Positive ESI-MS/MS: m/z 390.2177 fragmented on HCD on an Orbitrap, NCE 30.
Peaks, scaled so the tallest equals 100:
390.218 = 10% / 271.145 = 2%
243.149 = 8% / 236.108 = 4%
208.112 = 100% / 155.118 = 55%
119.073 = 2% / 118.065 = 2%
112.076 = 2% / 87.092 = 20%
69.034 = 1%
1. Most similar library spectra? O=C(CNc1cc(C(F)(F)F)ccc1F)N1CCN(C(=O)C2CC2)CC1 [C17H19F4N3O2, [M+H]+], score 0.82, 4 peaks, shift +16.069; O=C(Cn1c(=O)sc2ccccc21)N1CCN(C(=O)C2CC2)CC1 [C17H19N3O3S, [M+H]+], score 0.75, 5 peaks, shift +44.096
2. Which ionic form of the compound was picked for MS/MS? [M+H]+
3. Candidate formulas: C24H27N3O2 (+0.2 ppm), C16H31N5O4S (+1.9 ppm), C18H33Cl2N5 (-2.3 ppm), C11H32ClN9O2S (+4.1 ppm), C10H32N9O3PS (+4.6 ppm); 31 CHNOPSFCl formulas within 5 ppm
4. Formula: C24H27N3O2
5. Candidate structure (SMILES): O=C(C1CC1)N1CCN(C(=O)C(c2ccccc2)N2CCc3ccccc32)CC1
